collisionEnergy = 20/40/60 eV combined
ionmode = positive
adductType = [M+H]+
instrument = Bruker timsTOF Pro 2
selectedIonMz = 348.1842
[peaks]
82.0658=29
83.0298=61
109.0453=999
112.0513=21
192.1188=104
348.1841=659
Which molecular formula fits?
C17H22FN5O2
Proposed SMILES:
Cn1cnn(CC(=O)NC2CCN(Cc3ccc(F)cc3)CC2)c1=O
What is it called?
N-{1-[(4-fluorophenyl)methyl]piperidin-4-yl}-2-(4-methyl-5-oxo-4,5-dihydro-1H-1,2,4-triazol-1-yl)acetamide
